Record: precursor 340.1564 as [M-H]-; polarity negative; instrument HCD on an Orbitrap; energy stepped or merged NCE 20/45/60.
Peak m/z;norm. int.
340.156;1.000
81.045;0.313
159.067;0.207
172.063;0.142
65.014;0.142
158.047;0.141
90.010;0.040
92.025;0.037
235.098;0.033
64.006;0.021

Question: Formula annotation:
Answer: C21H19N5
Question: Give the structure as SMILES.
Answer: Cc1nccn1-c1cc(NC(c2ccccc2)c2ccccc2)ncn1
